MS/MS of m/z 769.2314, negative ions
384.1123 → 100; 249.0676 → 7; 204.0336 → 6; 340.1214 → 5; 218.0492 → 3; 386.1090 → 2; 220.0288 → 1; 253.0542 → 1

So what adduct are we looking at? [2M-H]-
So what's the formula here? C20H20ClN3O3
The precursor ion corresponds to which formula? C40H39Cl2N6O6-
Proposed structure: O=C(O)C1COCCN1Cc1nc2cc(Cl)ccc2n1Cc1ccccc1
MS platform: Bruker timsTOF Pro 2
Which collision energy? 20/40/60 eV combined
Collision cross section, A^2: 269.8
